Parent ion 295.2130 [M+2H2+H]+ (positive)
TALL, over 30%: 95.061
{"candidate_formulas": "C15H22N4O2 (+0.5 ppm), C8H22N10S (-1.9 ppm), C10H22F4N4O (+5.0 ppm); 13 CHNOPSFCl formulas within 10 ppm", "formula": "C15H22N4O2", "fragments": "95.061 C5H7N2+", "name": "8-amino-N-[4-(methoxymethyl)pyridin-2-yl]-6-azaspiro[3.4]octane-6-carboxamide", "smiles": "COCc1ccnc(NC(=O)N2CC(N)C3(CCC3)C2)c1", "instrument": "Bruker timsTOF Pro 2", "collision_energy": "40 eV", "ccs": "176.7"}
